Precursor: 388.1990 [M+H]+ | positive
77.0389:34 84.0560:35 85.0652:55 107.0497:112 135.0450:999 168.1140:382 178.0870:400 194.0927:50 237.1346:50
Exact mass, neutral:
387.1907
Formulas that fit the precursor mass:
C17H30FN5S2 (-2.4 ppm), C19H25N5O4 (+2.8 ppm), C15H30FNO9 (+3.3 ppm), C19H25F4N3O (-4.3 ppm), C14H25F4N5O3 (+6.1 ppm); 68 CHNOPSFCl formulas within 10 ppm
Which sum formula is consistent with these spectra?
C19H25N5O4
Marker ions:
135.0450 = methylenedioxybenzyl or methoxybenzoyl; 77.0389 = phenyl
Structure, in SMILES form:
COc1cccc(C(=O)NCCNC(=O)Nc2cnn(CC3CCCO3)c2)c1
MS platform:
Bruker timsTOF Pro 2
CE:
40 eV
CCS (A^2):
202.1
